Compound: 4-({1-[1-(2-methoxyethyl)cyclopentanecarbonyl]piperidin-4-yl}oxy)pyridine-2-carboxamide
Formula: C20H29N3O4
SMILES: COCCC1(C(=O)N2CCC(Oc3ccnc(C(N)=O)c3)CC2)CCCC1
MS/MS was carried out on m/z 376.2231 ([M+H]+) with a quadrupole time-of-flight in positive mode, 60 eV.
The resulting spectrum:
67.054 15
93.070 9
94.029 15
95.050 2
95.086 100
122.024 4
123.081 6
152.108 4
166.123 9
206.155 3
CCS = 187.4
